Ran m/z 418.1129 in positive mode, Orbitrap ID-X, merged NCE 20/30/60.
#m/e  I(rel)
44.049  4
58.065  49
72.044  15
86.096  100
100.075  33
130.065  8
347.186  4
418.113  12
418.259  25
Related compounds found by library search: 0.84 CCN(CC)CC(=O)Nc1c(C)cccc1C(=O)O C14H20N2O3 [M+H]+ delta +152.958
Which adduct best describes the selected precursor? [M+Na]+
What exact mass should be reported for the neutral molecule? 395.1248
Which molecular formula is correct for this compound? C18H22ClN3O5
Fragment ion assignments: 130.065 C9H8N+, 100.075 C5H10NO+, 72.044 C3H6NO+, 58.065 C3H8N+, 44.049 C2H6N+
Diagnostic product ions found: 130.065 = indolylmethyl (quinolinium)
Note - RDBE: 9
What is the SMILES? COC(=O)CCC(NC(=O)NCCc1c[nH]c2ccc(Cl)cc12)C(=O)OC
